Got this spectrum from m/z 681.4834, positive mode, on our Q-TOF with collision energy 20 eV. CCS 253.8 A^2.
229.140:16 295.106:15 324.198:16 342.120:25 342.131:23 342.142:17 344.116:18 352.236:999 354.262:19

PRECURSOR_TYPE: [2M+Na]+
What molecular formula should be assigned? C20H31N3O
What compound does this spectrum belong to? 2-cyclopentyl-2-methyl-N-{1-[(pyridin-4-yl)methyl]piperidin-4-yl}propanamide
What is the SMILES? CC(C)(C(=O)NC1CCN(Cc2ccncc2)CC1)C1CCCC1
